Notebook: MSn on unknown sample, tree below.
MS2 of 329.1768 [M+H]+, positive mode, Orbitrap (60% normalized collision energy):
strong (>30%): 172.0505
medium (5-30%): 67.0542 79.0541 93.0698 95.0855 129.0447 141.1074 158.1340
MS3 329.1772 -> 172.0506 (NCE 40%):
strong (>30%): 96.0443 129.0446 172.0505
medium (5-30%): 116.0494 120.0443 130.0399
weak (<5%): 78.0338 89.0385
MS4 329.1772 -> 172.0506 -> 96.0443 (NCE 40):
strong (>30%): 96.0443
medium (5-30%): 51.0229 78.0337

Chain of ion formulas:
C18H22FN4O+ -(C9H16FN)-> C9H6N3O+ -(C4N2)-> C5H6NO+
Based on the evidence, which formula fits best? C18H21FN4O
Which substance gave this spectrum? N-(cinnolin-3-yl)-3-(2-fluoroethyl)-8-azabicyclo[3.2.1]octane-8-carboxamide
Resolved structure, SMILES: O=C(Nc1cc2ccccc2nn1)N1C2CCC1CC(CCF)C2
